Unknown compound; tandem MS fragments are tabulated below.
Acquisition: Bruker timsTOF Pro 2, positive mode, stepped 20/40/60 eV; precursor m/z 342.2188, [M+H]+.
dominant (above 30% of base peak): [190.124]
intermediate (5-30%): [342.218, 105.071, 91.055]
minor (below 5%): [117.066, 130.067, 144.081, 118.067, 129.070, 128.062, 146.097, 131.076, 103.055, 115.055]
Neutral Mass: 341.2103
Fragments: 190.124 C12H16NO+; 105.071 C8H9+; 91.055 C7H7+
Formula: C20H27N3O2
Rdbe: 9
Smiles: c1ccc(C(CN2CCOCC2)NCc2noc3c2CCCC3)cc1
Name: [2-(morpholin-4-yl)-1-phenylethyl][(4,5,6,7-tetrahydro-1,2-benzoxazol-3-yl)methyl]amine
